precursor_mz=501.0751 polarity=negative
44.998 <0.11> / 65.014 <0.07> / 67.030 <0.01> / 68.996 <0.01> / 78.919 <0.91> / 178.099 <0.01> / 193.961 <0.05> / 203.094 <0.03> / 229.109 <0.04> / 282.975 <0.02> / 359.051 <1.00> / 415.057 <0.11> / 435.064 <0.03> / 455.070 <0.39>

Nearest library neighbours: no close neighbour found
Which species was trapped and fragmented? [M+HCOO]-
Provide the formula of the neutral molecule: C19H20BrF3N4O
Losses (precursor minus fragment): CH2O2 (formic acid from the adduct) to 455.070
Any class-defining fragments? 78.919 = bromide
Elucidated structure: FC(F)(F)C1CC(c2ccc(Br)cc2)Nc2cc(C(=O)N3CCCCC3)nn21
Which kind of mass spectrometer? Orbitrap ID-X, MSn scans merged into one pseudo-MS2
Energy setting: stepped or merged NCE 15/20/40/60
